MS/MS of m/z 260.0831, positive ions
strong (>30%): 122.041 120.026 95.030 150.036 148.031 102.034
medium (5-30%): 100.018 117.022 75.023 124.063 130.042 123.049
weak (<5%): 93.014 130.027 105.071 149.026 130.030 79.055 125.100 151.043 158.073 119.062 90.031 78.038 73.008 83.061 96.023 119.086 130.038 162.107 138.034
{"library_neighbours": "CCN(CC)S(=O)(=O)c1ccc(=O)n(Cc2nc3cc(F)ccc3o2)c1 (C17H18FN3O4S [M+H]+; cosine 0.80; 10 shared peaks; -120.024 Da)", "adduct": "[M+H]+", "formula": "C13H10FN3O2", "precursor_ion": "C13H11FN3O2+", "smiles": "N#Cc1ccc(OCc2nc(C3CC3)no2)c(F)c1", "name": "4-[(3-cyclopropyl-1,2,4-oxadiazol-5-yl)methoxy]-3-fluorobenzonitrile", "instrument": "Bruker timsTOF Pro 2", "collision_energy": "40 eV", "ccs": "160.5"}
